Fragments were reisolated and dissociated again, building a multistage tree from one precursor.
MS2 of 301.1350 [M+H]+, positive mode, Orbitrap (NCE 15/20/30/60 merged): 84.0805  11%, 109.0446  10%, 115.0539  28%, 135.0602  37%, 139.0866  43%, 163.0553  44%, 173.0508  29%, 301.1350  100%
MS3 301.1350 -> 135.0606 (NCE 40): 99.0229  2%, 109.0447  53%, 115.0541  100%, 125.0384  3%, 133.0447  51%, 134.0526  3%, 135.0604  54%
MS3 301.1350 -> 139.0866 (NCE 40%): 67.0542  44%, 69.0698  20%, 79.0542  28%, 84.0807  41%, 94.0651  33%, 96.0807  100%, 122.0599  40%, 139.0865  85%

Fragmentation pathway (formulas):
C17H18FN2O2+ -(C8H10N2O2)-> C9H8F+
C17H18FN2O2+ -(C10H7FO)-> C7H11N2O+
Which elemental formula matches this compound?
C17H17FN2O2
Predicted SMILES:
O=C(Nc1noc2c1CCCC2)C1CC1c1ccc(F)cc1
